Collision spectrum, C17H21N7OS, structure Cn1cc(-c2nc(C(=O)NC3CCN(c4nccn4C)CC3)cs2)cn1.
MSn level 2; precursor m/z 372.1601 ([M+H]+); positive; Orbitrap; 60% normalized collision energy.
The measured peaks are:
69.044[3][C3H5N2+] 110.071[100][C5H8N3+] 120.055[2][C6H6N3+] 136.087[9][C7H10N3+] 164.118[5][C9H14N3+] 210.033[5]
